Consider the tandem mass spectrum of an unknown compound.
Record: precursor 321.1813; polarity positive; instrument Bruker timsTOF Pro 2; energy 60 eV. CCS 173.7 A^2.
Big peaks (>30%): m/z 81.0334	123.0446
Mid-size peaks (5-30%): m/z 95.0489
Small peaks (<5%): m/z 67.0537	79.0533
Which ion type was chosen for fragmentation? [M+H]+. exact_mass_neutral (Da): 320.1736. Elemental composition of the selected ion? C17H25N2O4+. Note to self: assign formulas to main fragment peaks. 123.0446 C7H7O2+; 95.0489 C6H7O+; 81.0334 C5H5O+. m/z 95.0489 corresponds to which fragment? C6H7O+. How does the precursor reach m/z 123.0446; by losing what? C10H18N2O2. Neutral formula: C17H24N2O4. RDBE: 7. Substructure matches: amide; piperidine; furan. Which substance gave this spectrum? (2R,3S)-2-[1-(2,5-dimethylfuran-3-carbonyl)piperidin-4-yl]oxolane-3-carboxamide. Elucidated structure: Cc1cc(C(=O)N2CCC(C3OCCC3C(N)=O)CC2)c(C)o1.
